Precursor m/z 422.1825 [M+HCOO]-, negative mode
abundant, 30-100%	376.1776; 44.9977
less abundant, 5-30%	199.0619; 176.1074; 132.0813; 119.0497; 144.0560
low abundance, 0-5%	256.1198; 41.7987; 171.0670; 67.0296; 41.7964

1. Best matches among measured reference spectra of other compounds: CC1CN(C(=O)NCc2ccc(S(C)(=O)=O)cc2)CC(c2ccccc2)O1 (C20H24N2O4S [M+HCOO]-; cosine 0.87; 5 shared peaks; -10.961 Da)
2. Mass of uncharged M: 377.1852
3. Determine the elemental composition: C21H23N5O2
4. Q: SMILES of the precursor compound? n1ccn(-c2ccc(CNC(=O)N3CC(C)OC(c4ccccc4)C3)cn2)c1
5. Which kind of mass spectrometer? Orbitrap ID-X
6. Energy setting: stepped or merged NCE 15/20/60
